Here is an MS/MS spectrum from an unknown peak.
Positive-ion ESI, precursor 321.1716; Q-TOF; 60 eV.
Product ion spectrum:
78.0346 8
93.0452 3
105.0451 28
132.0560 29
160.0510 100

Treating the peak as [M+H]+ leaves a neutral of 321.1716 - 1.0073 = 320.1643 Da.
We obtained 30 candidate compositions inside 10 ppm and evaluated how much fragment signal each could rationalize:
C16H21FN4O2 -1.7 ppm, 100%
C19H20N4O +1.9 ppm, 100%
C12H17FN10 +6.7 ppm, 100%
Same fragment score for C19H20N4O and C12H17FN10; reported formula C19H20N4O (error +1.9 ppm, RDBE 12).
Here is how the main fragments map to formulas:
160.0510 C8H6N3O+, loss of C11H15N
132.0560 C7H6N3+, loss of C12H15NO
78.0346 C5H4N+, loss of C14H17N3O
Fragment-to-structure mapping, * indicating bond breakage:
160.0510 *C(=O)c1cnn2ccc(C)nc12
132.0560 *c1cnn2ccc(C)nc12
Identified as Cc1ccn2ncc(C(=O)N(C)CC3CCc4ccccc43)c2n1 (molecular formula C19H20N4O).
